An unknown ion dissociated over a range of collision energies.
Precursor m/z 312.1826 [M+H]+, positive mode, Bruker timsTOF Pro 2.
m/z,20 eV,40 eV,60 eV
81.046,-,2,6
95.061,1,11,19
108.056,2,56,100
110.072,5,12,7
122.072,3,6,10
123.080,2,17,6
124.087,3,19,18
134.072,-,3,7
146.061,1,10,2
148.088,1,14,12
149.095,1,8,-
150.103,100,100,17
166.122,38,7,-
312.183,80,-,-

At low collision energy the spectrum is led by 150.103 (C8H12N3+); at high energy, 108.056 (C5H6N3+) takes over.
{"formula": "C17H21N5O", "smiles": "COc1cc(CNC2CCN(c3cnn(C)c3)C2)ccc1C#N"}
